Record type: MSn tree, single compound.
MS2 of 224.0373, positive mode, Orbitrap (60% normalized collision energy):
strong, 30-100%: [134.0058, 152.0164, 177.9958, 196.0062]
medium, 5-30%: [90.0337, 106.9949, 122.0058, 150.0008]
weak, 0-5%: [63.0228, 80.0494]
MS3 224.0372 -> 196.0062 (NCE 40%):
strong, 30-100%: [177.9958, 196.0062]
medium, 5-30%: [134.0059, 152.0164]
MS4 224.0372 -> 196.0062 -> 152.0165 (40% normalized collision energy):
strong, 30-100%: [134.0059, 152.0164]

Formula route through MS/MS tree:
C10H10NO3S+ -(C2H4)-> C8H6NO3S+ -(CO2)-> C7H6NOS+
What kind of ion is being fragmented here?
[M+H]+
Best-fit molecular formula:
C10H9NO3S
Annotated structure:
CCOc1ccnc2sc(C(=O)O)cc12
